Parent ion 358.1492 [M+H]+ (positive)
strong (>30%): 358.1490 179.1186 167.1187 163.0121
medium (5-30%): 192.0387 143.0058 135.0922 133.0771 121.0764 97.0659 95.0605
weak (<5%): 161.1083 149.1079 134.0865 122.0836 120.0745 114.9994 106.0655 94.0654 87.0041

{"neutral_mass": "357.1413", "candidate_formulas": "C16H22F2N3O2P (+0.4 ppm), C15H18F3N5O2 (+1.9 ppm), C15H23F4NO2S (+9.4 ppm); 65 CHNOPSFCl formulas within 10 ppm", "formula": "C15H18F3N5O2", "rdbe": "8", "smiles": "Cn1nccc1C1OCCCC1CNC(=O)c1cc(C(F)(F)F)n[nH]1", "instrument": "Bruker timsTOF Pro 2", "collision_energy": "20/40/60 eV combined", "ccs": "180.8"}
